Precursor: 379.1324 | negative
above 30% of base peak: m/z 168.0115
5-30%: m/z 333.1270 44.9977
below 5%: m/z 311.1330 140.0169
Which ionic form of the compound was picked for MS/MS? [M+HCOO]-. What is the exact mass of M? 334.1351. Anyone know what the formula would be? C17H22N2O3S. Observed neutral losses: CH2O2 (formic acid from the adduct) to 333.1270. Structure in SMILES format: CCCCOc1ccc(NC(=O)NCC(O)c2cccs2)cc1. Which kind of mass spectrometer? Orbitrap ID-X. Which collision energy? NCE 20%.
